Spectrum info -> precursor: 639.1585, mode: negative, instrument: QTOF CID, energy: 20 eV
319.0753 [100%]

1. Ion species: [2M-H]-
2. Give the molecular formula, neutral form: C15H16N2O4S
